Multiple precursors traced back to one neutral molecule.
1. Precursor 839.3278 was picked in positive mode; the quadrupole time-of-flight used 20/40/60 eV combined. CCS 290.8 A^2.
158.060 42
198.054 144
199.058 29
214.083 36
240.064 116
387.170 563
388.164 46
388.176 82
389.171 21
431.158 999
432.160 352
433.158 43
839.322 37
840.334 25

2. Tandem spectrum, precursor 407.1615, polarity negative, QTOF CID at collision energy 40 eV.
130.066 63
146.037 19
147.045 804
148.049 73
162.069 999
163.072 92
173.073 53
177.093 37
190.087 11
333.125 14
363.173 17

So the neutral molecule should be 408.1693 from 839.3278 as [2M+Na]+; 408.1688 from 407.1615 as [M-H]-.
Formula: C23H24N2O5
Fragments: from the [2M+Na]+ precursor, 431.158 C23H24N2NaO5+, 240.064 C14H10NO3+, 214.083 C11H13NNaO2+, 198.054 C12H8NO2+, 158.060 C10H8NO+
Smiles: COc1cc2c(cc1OC)C(CC(=O)O)N(C(=O)c1cn(C)c3ccccc13)CC2
